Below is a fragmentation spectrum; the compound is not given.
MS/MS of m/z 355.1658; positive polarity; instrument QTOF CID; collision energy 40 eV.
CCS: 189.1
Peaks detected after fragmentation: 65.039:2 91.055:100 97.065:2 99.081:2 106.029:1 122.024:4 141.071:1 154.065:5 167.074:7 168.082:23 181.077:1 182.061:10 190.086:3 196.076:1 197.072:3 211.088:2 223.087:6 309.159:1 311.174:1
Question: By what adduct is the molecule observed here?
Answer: [M+H]+
Question: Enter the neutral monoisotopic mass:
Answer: 354.1580
Question: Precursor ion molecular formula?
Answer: C20H23N2O4+
Question: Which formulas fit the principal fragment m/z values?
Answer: 223.087 C14H11N2O+, 168.082 C12H10N+, 167.074 C12H9N+, 154.065 C11H8N+, 91.055 C7H7+
Question: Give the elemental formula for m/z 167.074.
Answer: C12H9N+
Question: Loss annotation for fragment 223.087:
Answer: C6H12O3
Question: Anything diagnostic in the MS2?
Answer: 91.055 = benzyl/tropylium
Question: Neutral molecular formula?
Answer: C20H22N2O4
Question: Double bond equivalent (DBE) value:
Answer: 11
Question: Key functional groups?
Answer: carboxylic acid, amide, benzene ring, pyridine
Question: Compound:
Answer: 4-{benzyl[(oxan-4-yl)methyl]carbamoyl}pyridine-2-carboxylic acid
Question: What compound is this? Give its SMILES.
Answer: O=C(O)c1cc(C(=O)N(Cc2ccccc2)CC2CCOCC2)ccn1
